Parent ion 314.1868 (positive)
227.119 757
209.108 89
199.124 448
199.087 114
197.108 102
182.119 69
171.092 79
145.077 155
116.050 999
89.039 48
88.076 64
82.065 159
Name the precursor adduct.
[M+H]+
Formula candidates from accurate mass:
C18H23N3O2 (+1.6 ppm), C8H21F2N9O2 (+2.9 ppm), C15H27ClF3N (+3.5 ppm), C11H20FN9O (+6.5 ppm), C14H29ClFNO3 (-7.9 ppm); 26 CHNOPSFCl formulas within 10 ppm
Deduce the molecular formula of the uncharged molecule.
C18H23N3O2
Structure, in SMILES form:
C1CN(Cc2ccccc2C#N)CCC1C(=O)N1CCOCC1
Which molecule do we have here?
2-{[4-(morpholine-4-carbonyl)piperidin-1-yl]methyl}benzonitrile
MS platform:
Bruker timsTOF Pro 2
CE:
40 eV
CCS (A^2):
174.0
